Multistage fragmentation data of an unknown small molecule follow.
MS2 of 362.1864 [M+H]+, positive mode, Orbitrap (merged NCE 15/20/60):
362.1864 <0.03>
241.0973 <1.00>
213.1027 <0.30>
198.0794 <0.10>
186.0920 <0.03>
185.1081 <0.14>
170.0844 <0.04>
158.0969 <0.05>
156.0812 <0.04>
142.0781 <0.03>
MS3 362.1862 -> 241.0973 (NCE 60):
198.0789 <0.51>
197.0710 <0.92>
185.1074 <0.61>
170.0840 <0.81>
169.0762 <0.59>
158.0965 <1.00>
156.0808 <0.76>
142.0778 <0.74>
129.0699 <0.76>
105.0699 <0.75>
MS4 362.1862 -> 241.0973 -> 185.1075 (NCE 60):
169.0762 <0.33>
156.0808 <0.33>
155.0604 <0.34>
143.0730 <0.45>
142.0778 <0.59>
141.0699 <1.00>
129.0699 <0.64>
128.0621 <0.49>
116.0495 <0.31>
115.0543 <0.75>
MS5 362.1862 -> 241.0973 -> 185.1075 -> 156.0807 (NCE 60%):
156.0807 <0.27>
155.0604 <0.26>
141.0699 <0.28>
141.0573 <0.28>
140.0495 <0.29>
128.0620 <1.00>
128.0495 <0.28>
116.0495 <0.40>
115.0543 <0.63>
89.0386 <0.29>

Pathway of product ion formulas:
C22H24N3O2+ -(C8H11N)-> C14H13N2O2+ -(C2O2)-> C12H13N2+ -(CH3N)-> C11H10N+
Q: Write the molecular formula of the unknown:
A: C22H23N3O2
Q: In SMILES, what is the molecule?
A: CCN(C(=O)Cn1nc(-c2ccc(C)c(C)c2)ccc1=O)c1ccccc1
